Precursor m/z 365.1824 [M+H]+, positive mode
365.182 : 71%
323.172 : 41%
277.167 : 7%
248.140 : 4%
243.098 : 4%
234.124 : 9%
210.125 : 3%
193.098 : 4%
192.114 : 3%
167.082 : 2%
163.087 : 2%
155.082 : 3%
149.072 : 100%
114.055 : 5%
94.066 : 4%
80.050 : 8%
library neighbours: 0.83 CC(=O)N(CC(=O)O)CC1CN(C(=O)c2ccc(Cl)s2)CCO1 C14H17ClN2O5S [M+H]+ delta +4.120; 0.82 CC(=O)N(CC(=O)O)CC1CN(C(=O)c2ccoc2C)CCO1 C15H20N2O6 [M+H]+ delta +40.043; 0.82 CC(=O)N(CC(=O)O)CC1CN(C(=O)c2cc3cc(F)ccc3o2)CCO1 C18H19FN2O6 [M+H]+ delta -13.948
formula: C17H24N4O5
precursor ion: C17H25N4O5+
smiles: C(C1CN(C(=O)c2cc(C3CC3)n(C)n2)CCO1)N(CC(=O)O)C(C)=O
instrument: Bruker timsTOF Pro 2
collision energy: stepped 20/40/60 eV
ccs: 180.8
